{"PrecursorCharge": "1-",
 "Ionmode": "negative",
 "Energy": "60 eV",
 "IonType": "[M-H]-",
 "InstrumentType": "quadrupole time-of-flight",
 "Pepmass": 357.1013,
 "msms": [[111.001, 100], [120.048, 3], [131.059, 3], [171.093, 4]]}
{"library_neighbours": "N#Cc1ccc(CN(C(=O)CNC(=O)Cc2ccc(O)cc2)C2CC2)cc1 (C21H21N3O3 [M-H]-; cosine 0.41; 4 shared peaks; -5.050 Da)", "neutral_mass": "358.1084", "candidate_formulas": "C19H19ClN2O3 (+0.4 ppm), C11H20ClF5N2O3 (+0.9 ppm), C16H23Cl2F3O (+2.2 ppm), C15H23ClN4S2 (+9.2 ppm), C14H17ClF2N6O (-9.7 ppm); 104 CHNOPSFCl formulas within 10 ppm", "formula": "C19H19ClN2O3", "fragments": "171.093 C11H11N2-; 111.001 C6H4Cl-", "smiles": "COc1ccc(Cl)cc1C(=O)Nc1cccc(CN2CCCC2=O)c1"}
